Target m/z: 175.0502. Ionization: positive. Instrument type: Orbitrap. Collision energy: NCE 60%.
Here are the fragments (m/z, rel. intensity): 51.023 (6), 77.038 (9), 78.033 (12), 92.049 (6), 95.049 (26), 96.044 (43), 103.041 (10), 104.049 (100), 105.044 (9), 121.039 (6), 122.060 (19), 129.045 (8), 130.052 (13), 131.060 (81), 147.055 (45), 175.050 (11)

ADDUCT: [M+H]+
FORMULA: C9H6N2O2
SMILES: O=C(O)c1ccnc2ncccc12
